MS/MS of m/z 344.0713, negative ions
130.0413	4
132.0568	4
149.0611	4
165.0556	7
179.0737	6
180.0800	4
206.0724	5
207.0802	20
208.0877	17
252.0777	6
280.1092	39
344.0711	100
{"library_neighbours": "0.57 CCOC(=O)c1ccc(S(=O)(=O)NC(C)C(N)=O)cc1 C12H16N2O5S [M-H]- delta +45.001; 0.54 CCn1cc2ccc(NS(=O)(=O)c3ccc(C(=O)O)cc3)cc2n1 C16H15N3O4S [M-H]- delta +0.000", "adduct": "[M-H]-", "candidate_formulas": "C8H17ClFN7O3S (-0.1 ppm), C16H21ClFNS2 (-0.6 ppm), C16H15N3O4S (+0.7 ppm), C10H16N7O3PS (+3.7 ppm); 90 CHNOPSFCl formulas within 10 ppm", "formula": "C16H15N3O4S", "smiles": "CCOC(=O)c1ccc(S(=O)(=O)Nc2ccc3cn[nH]c3c2)cc1", "instrument": "Bruker timsTOF Pro 2", "collision_energy": "stepped 20/40/60 eV", "ccs": "183.9"}
